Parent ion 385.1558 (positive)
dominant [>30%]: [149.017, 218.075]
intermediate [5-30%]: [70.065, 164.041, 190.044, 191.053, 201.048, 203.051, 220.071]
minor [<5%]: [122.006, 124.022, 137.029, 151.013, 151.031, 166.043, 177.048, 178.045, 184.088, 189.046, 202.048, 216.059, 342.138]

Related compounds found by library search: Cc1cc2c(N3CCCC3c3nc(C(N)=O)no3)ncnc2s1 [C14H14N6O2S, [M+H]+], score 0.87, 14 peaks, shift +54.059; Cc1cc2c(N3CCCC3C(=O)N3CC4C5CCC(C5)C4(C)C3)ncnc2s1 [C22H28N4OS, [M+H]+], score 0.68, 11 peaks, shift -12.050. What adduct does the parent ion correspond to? [M+H]+. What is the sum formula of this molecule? C17H20N8OS. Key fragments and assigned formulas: 218.075 C11H12N3S+; 190.044 C9H8N3S+; 149.017 C7H5N2S+. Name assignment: 5-[1-(1-{6-methylthieno[2,3-d]pyrimidin-4-yl}pyrrolidine-2-carbonyl)pyrrolidin-3-yl]-2H-1,2,3,4-tetrazole. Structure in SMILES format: Cc1cc2c(N3CCCC3C(=O)N3CCC(c4nn[nH]n4)C3)ncnc2s1. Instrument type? Bruker timsTOF Pro 2. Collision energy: 60 eV. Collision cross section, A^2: 187.4.
